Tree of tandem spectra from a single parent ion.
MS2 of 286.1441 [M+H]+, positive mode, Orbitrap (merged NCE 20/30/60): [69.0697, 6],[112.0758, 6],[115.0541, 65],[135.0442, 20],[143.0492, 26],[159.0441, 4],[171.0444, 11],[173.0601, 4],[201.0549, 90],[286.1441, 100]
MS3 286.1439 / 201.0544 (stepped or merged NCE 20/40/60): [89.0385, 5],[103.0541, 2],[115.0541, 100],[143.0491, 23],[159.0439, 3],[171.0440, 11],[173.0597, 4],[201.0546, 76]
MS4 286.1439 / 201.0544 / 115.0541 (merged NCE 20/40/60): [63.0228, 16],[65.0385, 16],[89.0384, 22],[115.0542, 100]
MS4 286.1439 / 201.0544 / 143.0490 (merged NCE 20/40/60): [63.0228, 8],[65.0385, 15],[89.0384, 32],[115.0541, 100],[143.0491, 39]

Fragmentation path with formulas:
C17H20NO3+, minus C5H11N gives C12H9O3+, minus C3H2O3 gives C9H7+
C17H20NO3+, minus C5H11N gives C12H9O3+, minus C2H2O2 gives C10H7O+
{"formula": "C17H19NO3", "class": "Alkaloids and derivatives", "np_class": "Alkaloids > Lysine alkaloids", "smiles": "O=C(C=CC=Cc1ccc2c(c1)OCO2)N1CCCCC1", "name": "piperine"}
